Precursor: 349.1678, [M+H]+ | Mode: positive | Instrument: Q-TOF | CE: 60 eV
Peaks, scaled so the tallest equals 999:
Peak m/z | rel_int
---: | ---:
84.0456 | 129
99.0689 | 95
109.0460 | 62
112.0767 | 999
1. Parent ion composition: C17H22FN4O3+
2. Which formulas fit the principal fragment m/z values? 112.0767 C6H10NO+; 109.0460 C7H6F+; 84.0456 C4H6NO+
3. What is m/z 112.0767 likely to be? C6H10NO+
4. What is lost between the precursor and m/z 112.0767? C11H12FN3O2
5. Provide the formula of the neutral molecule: C17H21FN4O3
6. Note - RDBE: 9
7. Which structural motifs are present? amide; tertiary amine; benzene ring; morpholine; aryl fluoride
8. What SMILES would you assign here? Cc1noc(C2C(C)OCCN2CC(=O)NCc2ccccc2F)n1
